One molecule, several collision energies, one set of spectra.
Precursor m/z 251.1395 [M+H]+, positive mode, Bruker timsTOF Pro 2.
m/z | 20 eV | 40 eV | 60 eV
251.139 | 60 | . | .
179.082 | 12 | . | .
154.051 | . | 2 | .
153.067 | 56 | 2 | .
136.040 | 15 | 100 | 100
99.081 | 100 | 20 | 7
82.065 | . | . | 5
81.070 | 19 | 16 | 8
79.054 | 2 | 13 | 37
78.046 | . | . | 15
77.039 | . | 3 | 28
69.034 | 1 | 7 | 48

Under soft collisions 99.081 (C6H11O+) leads; under hard collisions 136.040 (C7H6NO2+) leads.
Question: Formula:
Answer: C13H18N2O3
Question: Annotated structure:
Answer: CC(NC(=O)c1cc(C2CC2)on1)C1CCCO1
Question: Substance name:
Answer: 5-cyclopropyl-N-[1-(oxolan-2-yl)ethyl]-1,2-oxazole-3-carboxamide
